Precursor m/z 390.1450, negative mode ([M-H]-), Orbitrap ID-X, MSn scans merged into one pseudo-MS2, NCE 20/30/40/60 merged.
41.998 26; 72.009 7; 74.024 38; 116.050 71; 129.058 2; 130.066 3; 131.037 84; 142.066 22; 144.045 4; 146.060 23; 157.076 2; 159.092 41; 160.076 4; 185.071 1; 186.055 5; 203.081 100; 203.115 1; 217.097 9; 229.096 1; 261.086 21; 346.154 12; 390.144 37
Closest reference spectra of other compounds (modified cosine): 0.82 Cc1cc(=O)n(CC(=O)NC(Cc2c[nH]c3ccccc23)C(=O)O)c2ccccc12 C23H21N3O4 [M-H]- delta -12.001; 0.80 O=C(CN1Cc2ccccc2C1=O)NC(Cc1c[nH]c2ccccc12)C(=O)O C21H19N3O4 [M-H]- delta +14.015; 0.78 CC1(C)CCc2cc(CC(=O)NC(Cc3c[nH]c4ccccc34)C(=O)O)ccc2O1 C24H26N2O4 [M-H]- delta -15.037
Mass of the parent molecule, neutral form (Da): 391.1532
Q: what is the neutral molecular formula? C22H21N3O4
Indicative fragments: 74.024 = glycinate; 41.998 = cyanate
SMILES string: COc1ccc2c(ccn2CC(=O)NC(Cc2c[nH]c3ccccc23)C(=O)O)c1
